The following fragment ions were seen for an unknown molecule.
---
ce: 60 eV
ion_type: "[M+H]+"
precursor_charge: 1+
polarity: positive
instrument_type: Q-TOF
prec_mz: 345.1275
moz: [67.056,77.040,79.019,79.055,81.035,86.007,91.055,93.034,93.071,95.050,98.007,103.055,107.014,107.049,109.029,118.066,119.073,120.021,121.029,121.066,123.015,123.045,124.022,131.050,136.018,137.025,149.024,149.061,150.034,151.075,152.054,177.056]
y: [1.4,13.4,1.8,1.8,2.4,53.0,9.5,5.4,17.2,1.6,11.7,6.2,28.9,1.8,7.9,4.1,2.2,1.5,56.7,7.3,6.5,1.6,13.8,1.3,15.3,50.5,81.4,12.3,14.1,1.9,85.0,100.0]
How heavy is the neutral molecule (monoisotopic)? 344.1195. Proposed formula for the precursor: C18H21N2O3S+. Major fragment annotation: 177.056 C10H9O3+; 152.054 C8H10NS+; 149.024 C8H5O3+; 124.022 C6H6NS+; 121.029 C7H5O2+; 107.014 C6H3O2+; 93.071 C7H9+; 86.007 C3H4NS+. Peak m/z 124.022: C6H6NS+. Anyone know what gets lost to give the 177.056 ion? C8H12N2S. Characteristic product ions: 77.040 = phenyl. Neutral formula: C18H20N2O3S. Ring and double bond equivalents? 10. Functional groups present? amide; benzene ring; thiazole. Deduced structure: C1CCC(NC(=O)c2ccc3c(c2)OCCCO3)(c2nccs2)C1. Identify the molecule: N-[1-(1,3-thiazol-2-yl)cyclopentyl]-3,4-dihydro-2H-1,5-benzodioxepine-7-carboxamide.
